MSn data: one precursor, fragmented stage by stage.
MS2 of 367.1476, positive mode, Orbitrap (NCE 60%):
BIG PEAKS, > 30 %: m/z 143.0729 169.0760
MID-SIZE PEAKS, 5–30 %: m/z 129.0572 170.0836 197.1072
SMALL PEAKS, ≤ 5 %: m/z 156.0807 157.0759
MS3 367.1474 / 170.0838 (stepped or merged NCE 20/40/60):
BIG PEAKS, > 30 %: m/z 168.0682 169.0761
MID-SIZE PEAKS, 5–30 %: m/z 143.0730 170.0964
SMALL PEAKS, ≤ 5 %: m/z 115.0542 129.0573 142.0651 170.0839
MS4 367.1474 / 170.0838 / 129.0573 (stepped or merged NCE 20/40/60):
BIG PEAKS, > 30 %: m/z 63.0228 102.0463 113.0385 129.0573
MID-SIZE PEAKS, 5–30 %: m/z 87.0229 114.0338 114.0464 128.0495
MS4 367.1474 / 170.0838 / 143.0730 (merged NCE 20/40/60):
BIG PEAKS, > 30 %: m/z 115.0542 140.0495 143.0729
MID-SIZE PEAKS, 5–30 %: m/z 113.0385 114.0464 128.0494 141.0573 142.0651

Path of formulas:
C21H23N2O2S+, minus C10H13O2S gives C11H10N2+, minus C2H3N gives C9H7N+
C21H23N2O2S+, minus C10H13O2S gives C11H10N2+, minus CHN gives C10H9N+
Which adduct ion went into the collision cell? [M+H]+. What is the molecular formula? C21H22N2O2S. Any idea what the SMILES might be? c1(S(=O)(=O)c2ccc(C)c(C)c2)cnc2ccccc2c1N1CCCC1.
